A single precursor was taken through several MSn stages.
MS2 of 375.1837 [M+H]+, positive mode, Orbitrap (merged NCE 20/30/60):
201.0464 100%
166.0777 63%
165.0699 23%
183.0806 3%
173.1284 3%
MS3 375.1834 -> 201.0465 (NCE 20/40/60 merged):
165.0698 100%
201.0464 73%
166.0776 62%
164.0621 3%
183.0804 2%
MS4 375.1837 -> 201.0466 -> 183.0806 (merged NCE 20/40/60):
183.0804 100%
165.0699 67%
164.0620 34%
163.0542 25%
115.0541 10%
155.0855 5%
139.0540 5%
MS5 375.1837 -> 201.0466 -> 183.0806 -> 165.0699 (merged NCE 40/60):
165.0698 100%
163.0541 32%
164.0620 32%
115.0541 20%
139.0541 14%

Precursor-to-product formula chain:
C21H28ClN2O2+ -(C8H18N2O2)-> C13H10Cl+
formula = C21H27ClN2O2
smiles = C(CN1CCN(C(c2ccccc2)c2ccc(Cl)cc2)CC1)OCCO
name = hydroxyzine
